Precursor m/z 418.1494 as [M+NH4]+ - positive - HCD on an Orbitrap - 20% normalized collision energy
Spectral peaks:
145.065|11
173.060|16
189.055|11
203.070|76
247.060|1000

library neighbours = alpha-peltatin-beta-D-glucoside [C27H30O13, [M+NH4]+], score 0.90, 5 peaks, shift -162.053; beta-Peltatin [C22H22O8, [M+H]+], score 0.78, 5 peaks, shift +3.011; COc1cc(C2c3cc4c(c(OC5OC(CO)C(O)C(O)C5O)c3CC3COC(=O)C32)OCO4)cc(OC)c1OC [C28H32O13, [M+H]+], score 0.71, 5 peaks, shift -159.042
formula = C21H20O8
fragments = 247.060 C13H11O5+; 203.070 C12H11O3+
class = Lignans, neolignans and related compounds / Lignan lactones
smiles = COc1cc(C2c3cc4c(c(O)c3CC3COC(=O)C32)OCO4)cc(OC)c1O
name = 4-hydroxy-9-(4-hydroxy-3,5-dimethoxy-phenyl)-5a,6,8a,9-tetrahydro-5H-isobenzofuro[6,5-f][1,3]benzodioxol-8-one
main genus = Podophyllum
